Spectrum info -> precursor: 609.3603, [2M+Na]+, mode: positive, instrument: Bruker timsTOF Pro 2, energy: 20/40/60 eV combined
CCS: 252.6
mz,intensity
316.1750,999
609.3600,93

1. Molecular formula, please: C14H23N5O2
2. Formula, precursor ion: C28H46N10NaO4+
3. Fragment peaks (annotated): 316.1750 C14H23N5NaO2+
